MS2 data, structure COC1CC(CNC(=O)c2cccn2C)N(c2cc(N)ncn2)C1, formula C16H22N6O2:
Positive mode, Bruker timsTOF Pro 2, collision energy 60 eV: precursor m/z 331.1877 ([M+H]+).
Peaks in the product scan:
"Ion m/z","relative abundance (%)"
"180.114","4"
"175.099","4"
"161.083","3"
"151.062","3"
"148.089","5"
"135.067","20"
"131.062","5"
"123.068","4"
"123.056","2"
"115.055","2"
"108.045","100"
"95.049","2"
"82.065","5"
"81.045","4"
"80.050","27"
"78.035","3"
Ion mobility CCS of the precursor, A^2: 180.8
